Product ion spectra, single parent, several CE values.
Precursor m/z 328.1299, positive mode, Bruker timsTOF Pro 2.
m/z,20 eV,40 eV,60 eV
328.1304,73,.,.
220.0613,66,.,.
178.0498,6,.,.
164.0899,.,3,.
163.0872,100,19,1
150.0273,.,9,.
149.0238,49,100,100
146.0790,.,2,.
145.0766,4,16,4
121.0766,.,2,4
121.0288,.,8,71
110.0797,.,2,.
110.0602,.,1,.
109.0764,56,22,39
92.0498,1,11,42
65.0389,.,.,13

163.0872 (C9H11N2O+) dominates at low energy and 149.0238 (C8H5O3+) at high energy.
- Which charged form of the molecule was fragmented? [M+H]+
- Write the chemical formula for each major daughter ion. 220.0613 C11H10NO4+, 163.0872 C9H11N2O+, 149.0238 C8H5O3+, 145.0766 C9H9N2+, 121.0288 C7H5O2+, 109.0764 C6H9N2+, 92.0498 C6H6N+, 65.0389 C5H5+
- what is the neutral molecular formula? C17H17N3O4
- Assigned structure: Cc1cccc(NC(=O)CCNC(=O)c2ccc3c(c2)OCO3)n1
- Any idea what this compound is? 3-[(1,3-dioxaindan-5-yl)formamido]-N-(6-methylpyridin-2-yl)propanamide
